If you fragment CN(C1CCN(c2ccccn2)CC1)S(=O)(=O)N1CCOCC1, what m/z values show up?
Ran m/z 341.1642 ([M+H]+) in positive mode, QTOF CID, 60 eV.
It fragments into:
high, above 30% of base peak	78.0343 [C5H4N+],107.0608 [C6H7N2+],133.0771 [C8H9N2+]
mid, 5-30%	119.0611 [C7H7N2+],145.0766 [C9H9N2+],159.0924 [C10H11N2+]
low, below 5%	80.0498 [C5H6N+],116.0497 [C8H6N+],117.0571 [C8H7N+],131.0608 [C8H7N2+],132.0689 [C8H8N2+],161.1088 [C10H13N2+]
